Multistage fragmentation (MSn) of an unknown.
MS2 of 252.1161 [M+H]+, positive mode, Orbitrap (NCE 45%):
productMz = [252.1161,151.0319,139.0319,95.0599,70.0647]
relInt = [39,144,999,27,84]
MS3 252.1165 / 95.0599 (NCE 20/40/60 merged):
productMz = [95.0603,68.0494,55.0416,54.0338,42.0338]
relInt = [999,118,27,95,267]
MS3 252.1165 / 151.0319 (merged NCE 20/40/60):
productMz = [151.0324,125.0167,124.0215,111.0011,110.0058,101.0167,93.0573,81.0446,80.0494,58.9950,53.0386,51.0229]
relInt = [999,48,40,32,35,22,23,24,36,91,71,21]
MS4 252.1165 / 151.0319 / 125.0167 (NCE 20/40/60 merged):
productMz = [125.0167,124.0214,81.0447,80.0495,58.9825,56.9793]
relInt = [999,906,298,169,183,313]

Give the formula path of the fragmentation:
C12H18N3OS+, minus C5H11NO gives C7H7N2S+, minus C2H2 gives C5H5N2S+
Formula: C12H17N3OS
Smiles: Cc1nc2sccn2c1CNC1CCOCC1
Name: N-({6-methylimidazo[2,1-b][1,3]thiazol-5-yl}methyl)oxan-4-amine
